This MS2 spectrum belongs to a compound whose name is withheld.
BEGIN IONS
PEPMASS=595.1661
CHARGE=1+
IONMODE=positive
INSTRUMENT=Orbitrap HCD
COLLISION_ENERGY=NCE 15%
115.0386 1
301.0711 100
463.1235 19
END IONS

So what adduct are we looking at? [M+H]+. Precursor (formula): C27H31O15+. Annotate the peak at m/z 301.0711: C16H13O6+. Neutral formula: C27H30O15. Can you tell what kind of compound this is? Phenylpropanoids and polyketides > Isoflavonoids. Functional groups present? phenol; alcohol; methoxy; glycoside; benzene ring. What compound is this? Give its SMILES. COc1c(OC2OC(COC3OCC(O)C(O)C3O)C(O)C(O)C2O)cc2occ(-c3ccc(O)cc3)c(=O)c2c1O. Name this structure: Tectorigenin 7-O-xylosylglucoside.
